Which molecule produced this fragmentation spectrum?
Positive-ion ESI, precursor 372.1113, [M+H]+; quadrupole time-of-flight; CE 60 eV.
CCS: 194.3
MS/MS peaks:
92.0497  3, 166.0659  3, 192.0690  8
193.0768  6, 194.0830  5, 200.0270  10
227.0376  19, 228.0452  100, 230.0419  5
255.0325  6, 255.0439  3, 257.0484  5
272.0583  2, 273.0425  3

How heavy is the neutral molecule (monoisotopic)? 371.1037
PRECURSOR_FORMULA: C19H19ClN3O3+
Product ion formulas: 257.0484 C14H10ClN2O+, 255.0325 C14H8ClN2O+, 227.0376 C13H8ClN2+, 193.0768 C13H9N2+, 192.0690 C13H8N2+
What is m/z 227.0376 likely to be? C13H8ClN2+
Formula: C19H18ClN3O3
Structure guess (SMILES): O=C(c1ccc2ncn(-c3ccc(Cl)cc3)c2c1)N1CC(O)CC1CO
